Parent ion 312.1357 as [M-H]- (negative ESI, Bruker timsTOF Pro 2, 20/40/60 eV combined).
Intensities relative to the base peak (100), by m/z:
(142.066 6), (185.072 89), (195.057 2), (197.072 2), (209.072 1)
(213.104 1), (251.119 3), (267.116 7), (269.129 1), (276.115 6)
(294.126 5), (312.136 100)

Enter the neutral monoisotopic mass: 313.1426
Neutral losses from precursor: H2O (water) to 294.126, H4O2 (two waters) to 276.115, CH3NO (formamide (or NH3 + CO)) to 267.116
Which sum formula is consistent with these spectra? C17H19N3O3
Translate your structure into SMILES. Cc1c(C(=O)N2CCC(O)(C(N)=O)CC2)cnc2ccccc12
